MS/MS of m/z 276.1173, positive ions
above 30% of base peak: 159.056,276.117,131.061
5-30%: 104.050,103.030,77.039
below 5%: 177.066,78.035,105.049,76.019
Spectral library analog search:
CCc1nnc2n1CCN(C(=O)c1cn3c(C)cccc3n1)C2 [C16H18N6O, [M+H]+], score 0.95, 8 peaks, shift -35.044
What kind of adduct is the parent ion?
[M+H]+
Formulas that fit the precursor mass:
C8H16F3N3O4 (+2.7 ppm), C14H17N3OS (+2.9 ppm), C11H15F2N3O3 (+6.8 ppm), C16H15F2NO (-7.8 ppm); 26 CHNOPSFCl formulas within 10 ppm
Proposed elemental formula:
C14H17N3OS
Molecular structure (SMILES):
Cc1cccc2nc(C(=O)N3CCCSCC3)cn12
Substance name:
4-{5-methylimidazo[1,2-a]pyridine-2-carbonyl}-1,4-thiazepane
MS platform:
Bruker timsTOF Pro 2
Which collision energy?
20/40/60 eV combined
Collision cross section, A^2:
164.2
